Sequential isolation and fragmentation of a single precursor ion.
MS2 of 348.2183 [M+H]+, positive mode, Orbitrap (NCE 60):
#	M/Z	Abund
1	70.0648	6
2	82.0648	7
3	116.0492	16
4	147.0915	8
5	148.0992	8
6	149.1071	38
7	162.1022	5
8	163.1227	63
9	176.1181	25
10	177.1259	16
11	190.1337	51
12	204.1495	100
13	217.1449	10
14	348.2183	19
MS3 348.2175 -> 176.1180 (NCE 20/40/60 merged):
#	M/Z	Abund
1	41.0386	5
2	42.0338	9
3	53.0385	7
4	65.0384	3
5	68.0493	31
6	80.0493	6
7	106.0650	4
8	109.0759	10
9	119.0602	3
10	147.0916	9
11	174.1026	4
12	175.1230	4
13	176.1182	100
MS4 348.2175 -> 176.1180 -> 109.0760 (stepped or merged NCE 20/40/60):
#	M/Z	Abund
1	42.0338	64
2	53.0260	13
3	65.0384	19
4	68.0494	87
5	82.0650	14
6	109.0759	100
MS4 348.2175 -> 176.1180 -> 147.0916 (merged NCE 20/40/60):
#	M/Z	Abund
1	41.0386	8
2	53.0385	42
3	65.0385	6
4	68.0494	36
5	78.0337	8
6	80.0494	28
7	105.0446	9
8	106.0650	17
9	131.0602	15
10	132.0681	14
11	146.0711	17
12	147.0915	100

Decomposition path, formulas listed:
C21H26N5+ -(C11H12N2)-> C10H14N3+ -(C4H5N)-> C6H9N2+
C21H26N5+ -(C11H12N2)-> C10H14N3+ -(CH3N)-> C9H11N2+
Provide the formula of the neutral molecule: C21H25N5
Annotated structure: n1c(C2CC2)nc(C)c(C)c1N1CCN(Cc2ccc(C#N)cc2)CC1
